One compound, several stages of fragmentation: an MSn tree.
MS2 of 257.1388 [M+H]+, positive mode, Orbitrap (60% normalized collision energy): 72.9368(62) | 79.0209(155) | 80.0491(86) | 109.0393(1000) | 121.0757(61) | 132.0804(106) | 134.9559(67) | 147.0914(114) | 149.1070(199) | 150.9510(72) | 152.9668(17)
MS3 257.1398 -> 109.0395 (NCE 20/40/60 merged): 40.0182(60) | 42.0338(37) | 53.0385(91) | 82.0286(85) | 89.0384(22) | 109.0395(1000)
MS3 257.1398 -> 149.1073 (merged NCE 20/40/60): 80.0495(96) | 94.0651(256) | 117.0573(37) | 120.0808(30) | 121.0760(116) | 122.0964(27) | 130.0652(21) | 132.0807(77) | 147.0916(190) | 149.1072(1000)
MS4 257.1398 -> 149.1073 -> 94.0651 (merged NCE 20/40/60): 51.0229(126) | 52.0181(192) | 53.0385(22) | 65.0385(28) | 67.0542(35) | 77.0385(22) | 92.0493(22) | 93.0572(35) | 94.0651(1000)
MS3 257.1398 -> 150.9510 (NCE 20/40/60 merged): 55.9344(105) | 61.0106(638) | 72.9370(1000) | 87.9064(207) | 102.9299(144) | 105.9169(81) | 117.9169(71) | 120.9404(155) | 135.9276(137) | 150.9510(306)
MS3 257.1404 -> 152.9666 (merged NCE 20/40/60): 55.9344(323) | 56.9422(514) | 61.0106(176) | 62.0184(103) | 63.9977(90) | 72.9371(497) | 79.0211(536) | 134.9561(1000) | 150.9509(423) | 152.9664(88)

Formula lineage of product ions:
C14H17N4O+ -(C9H12N2)-> C5H5N2O+
C14H17N4O+ -(C5H4N2O)-> C9H13N2+ -(C3H5N)-> C6H8N+
formula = C14H16N4O
smiles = n1cccc(C2CCCN2C(=O)c2cn[nH]c2C)c1
